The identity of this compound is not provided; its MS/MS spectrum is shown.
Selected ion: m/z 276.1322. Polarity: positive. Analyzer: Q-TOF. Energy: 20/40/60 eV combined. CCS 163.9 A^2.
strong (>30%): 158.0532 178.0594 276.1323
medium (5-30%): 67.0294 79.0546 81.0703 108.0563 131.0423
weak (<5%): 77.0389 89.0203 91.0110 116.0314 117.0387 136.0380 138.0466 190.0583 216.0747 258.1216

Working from [M+H]+: M = 276.1322 - 1.0073 = 275.1249 Da.
Note: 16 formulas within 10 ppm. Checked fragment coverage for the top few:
C12H16F3N3O +1.4 ppm, 100%
C10H13N9O +2.2 ppm, 97%
C8H18N7O2P -3.8 ppm, 98%
C15H15F2N3 +5.5 ppm, 98%
C15H15F2N3 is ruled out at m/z 258.1216, a fragment that C12H16F3N3O explains as C12H15F3N3+.
Fragment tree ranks C12H16F3N3O first (+1.4 ppm, RDBE 5).
Taking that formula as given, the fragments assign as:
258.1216 C12H15F3N3+, loss of water (H2O)
178.0594 C6H7F3N3+, loss of C6H10O
81.0703 C6H9+, loss of C6H8F3N3O
79.0546 C6H7+, loss of C6H10F3N3O
The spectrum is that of (1r,4r)-4-{[4-methyl-6-(trifluoromethyl)pyrimidin-2-yl]amino}cyclohexan-1-ol, C12H16F3N3O, SMILES Cc1cc(C(F)(F)F)nc(NC2CCC(O)CC2)n1.
Exact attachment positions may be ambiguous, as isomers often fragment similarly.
